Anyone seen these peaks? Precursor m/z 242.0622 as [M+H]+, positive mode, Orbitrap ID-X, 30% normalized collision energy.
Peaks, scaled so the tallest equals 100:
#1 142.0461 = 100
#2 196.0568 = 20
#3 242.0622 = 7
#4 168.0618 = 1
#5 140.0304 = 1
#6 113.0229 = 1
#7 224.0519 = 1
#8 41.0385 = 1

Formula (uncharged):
C11H9F2NO3
Assigned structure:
OC(=O)C1CC(=O)N(c2ccc(F)cc2F)C1
Name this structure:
1-(2,4-difluorophenyl)-5-oxopyrrolidine-3-carboxylic acid
